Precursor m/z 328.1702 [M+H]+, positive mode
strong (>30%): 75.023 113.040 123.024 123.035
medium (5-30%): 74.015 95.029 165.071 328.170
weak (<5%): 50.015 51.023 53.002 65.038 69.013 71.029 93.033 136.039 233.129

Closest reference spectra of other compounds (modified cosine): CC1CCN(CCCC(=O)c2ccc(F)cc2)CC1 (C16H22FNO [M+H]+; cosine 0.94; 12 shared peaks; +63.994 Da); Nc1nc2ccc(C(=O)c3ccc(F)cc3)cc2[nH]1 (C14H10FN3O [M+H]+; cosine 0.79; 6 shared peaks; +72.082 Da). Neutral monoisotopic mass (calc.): 327.1635. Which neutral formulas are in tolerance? C12H26FN3O4S (+0.4 ppm), C20H22FNO2 (-1.6 ppm), C11H24F2N5O2P (-2.0 ppm), C14H28Cl2FN3 (-4.6 ppm); 17 CHNOPSFCl formulas within 5 ppm. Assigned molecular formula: C20H22FNO2. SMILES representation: O=C(CCCN1CCOC(c2ccccc2)C1)c1ccc(F)cc1. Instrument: Orbitrap ID-X, MSn scans merged into one pseudo-MS2. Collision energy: stepped or merged NCE 20/30/40/60.
